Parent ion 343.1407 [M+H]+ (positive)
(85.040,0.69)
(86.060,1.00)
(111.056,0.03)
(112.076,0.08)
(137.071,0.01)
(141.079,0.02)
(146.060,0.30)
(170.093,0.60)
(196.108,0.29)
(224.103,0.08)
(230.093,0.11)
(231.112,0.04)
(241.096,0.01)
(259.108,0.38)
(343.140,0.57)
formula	C17H18N4O4
fragments	259.108 C14H15N2O3+; 170.093 C7H12N3O2+; 146.060 C9H8NO+; 86.060 C4H8NO+; 85.040 C3H5N2O+
smiles	Cc1nnc(C2COCCN2C(=O)C(C)Oc2cccc(C#N)c2)o1
instrument	Bruker timsTOF Pro 2
collision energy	20 eV
ccs	175.6
